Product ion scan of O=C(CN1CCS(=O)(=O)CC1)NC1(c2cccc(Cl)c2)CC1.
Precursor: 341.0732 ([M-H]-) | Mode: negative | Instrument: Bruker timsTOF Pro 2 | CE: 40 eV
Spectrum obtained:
<pre>
63.963=129 = O2S-,
78.985=406 = CH3O2S-,
82.030=69 = C4H4NO-,
94.031=50 = C5H4NO-,
111.056=306 = C5H7N2O-,
130.065=161 = C9H8N-,
130.068=128,
158.062=257 = C10H8NO-,
192.023=107 = C10H7ClNO-,
193.028=138,
205.056=145,
221.049=171 = C11H10ClN2O-,
223.066=999 = C11H12ClN2O-,
249.078=84 = C13H14ClN2O-,
249.083=43
</pre>
